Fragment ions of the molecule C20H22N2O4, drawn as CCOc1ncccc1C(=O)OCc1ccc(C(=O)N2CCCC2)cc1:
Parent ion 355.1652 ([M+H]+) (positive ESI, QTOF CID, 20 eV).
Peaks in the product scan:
mz,intensity
160.1126,5
188.1077,100
234.1492,8
284.0918,2
327.1339,2
355.1657,33
